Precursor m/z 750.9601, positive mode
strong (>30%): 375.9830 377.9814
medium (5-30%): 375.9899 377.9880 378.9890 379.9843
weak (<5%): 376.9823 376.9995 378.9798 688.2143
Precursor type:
[2M+H]+
So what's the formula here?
C13H14BrNO5S
Instrument:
Bruker timsTOF Pro 2
CE:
20 eV
CCS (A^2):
234.4
